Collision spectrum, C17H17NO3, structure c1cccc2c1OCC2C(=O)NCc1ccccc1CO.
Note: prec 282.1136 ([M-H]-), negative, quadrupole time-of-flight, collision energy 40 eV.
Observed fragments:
{"data": {"147.045": 12, "146.025": 3, "144.045": 2, "133.029": 2, "121.065": 3, "119.050": 100, "117.034": 7, "106.043": 2, "93.035": 3, "91.056": 2}}
CCS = 165.6
